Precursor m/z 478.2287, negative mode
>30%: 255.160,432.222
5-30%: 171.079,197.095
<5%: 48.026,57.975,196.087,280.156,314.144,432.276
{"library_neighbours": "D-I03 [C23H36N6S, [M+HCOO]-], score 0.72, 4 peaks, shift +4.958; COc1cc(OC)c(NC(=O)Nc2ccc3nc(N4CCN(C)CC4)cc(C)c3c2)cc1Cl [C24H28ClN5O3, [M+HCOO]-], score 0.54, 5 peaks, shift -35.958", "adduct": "[M+HCOO]-", "formula": "C25H31N5S", "fragments": "432.222 C25H30N5S-; 314.144 C16H20N5S-; 255.160 C15H19N4-; 57.975 CNS-", "neutral_losses": "CH2O2 (formic acid from the adduct) to 432.222", "name": "3-[4-METHYL-2-(4-METHYLPIPERAZIN-1-YL)QUINOLIN-6-YL]-1-[2-(3-METHYLPHENYL)ETHYL]THIOUREA", "smiles": "Cc1cccc(CCNC(=S)Nc2ccc3nc(N4CCN(C)CC4)cc(C)c3c2)c1", "instrument": "Orbitrap ID-X", "collision_energy": "NCE 15/20/60 merged"}
